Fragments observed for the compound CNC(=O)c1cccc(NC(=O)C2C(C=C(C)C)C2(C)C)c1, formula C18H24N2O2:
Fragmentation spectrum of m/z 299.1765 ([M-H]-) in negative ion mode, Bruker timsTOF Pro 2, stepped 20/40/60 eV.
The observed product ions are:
m/z 92.051 → 21 "C6H6N-" / 118.029 → 3 "C7H4NO-" / 134.074 → 3 "C9H10O-" / 149.072 → 100 "C8H9N2O-" / 175.052 → 6 "C9H7N2O2-" / 299.177 → 66 "C18H23N2O2-"
Ion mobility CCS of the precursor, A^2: 187.7
